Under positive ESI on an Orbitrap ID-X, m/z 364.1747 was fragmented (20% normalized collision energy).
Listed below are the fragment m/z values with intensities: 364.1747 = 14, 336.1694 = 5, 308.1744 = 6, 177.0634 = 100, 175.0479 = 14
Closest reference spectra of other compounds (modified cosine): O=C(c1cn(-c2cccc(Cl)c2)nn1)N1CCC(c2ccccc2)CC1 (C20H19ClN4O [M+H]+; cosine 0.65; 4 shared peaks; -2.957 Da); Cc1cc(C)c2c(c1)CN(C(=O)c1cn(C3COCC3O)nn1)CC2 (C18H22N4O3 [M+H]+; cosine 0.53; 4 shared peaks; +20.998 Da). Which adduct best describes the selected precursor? [M+Na]+. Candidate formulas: C10H25ClFN9O (0.0 ppm), C18H23N5O2 (+0.9 ppm), C16H28N3O3P (-4.0 ppm); 16 CHNOPSFCl formulas within 5 ppm. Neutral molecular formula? C18H23N5O2. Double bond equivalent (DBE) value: 10. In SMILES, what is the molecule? N(C)(C)C(=O)Cn1cc(C(=O)N2CCC(c3ccccc3C)C2)nn1.
